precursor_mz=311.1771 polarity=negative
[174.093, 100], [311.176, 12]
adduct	[M-H]-
neutral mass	312.1838
candidate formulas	C14H27F3N2S (-1.1 ppm), C19H24N2O2 (+1.9 ppm), C11H28N4O4S (+4.0 ppm), C12H21FN8O (+6.9 ppm), C14H22F2N6 (-9.7 ppm); 26 CHNOPSFCl formulas within 10 ppm
formula	C19H24N2O2
smiles	c1cccc2c1CC(C(=O)NCc1c(CC)noc1CC)CC2
instrument	Bruker timsTOF Pro 2
collision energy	20 eV
ccs	180.7
